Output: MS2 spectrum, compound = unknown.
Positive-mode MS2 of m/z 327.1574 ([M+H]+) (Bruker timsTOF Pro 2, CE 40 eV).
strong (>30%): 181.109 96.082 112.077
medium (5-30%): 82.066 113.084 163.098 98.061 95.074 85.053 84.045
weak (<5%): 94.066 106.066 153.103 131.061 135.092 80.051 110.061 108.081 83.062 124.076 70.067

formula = C16H18N6O2
smiles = OC1(Cn2ccnn2)CCN(Cc2nc(-c3ccccc3)no2)C1
